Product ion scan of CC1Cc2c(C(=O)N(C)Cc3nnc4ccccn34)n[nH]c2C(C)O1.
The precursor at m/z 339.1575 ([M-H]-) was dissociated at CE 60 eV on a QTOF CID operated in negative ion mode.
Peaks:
91.018 36
91.030 41
93.046 63
107.062 72
118.042 100
134.049 30
160.052 40
172.038 17
CCS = 183.6
